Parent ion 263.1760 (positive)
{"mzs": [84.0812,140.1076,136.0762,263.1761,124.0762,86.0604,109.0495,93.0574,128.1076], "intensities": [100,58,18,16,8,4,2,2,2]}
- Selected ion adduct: [M+H]+
- Molecular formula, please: C15H22N2O2
- Top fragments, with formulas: 140.1076 C8H14NO+; 136.0762 C8H10NO+; 124.0762 C7H10NO+; 86.0604 C4H8NO+; 84.0812 C5H10N+
- Compound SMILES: CCC(=O)N1CCC(Nc2cccc(OC)c2)CC1
- Instrument: Bruker timsTOF Pro 2
- Which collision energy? stepped 20/40/60 eV
- CCS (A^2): 161.9
